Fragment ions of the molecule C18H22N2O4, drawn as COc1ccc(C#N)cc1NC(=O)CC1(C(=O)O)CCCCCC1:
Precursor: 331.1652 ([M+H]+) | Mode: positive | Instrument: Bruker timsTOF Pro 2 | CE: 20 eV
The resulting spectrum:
313.155 [41%] [C18H21N2O3+] 285.160 [100%] [C17H21N2O2+] 155.108 [4%] [C9H15O2+] 149.071 [23%] [C8H9N2O+] 137.096 [5%] [C9H13O+] 119.087 [3%] [C9H11+] 109.102 [5%] [C8H13+] 95.086 [8%] [C7H11+]
